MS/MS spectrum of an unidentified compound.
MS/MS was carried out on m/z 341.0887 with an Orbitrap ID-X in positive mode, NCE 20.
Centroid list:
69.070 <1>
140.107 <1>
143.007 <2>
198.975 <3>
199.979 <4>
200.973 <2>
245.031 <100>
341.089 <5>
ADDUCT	[M+H]+
FORMULA	C16H18ClFN2OS
SMILES	O=C(C1CCCC1)N1CCN=C1SCc1c(F)cccc1Cl
